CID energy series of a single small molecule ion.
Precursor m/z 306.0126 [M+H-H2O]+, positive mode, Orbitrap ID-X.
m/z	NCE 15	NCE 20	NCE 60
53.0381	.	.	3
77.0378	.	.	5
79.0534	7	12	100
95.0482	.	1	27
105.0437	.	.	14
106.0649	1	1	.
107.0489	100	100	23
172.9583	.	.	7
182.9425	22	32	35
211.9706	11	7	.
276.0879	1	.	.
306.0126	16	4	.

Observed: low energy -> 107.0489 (C7H7O+) base peak; high energy -> 79.0534 (C6H7+) base peak.
1. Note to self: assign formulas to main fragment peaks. 211.9706 C8H7BrNO+, 182.9425 C7H4BrO+, 107.0489 C7H7O+, 95.0482 C6H7O+, 79.0534 C6H7+
2. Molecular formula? C14H14BrNO3
3. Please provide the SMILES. O=C(NCCC(O)c1ccoc1)c1cccc(Br)c1
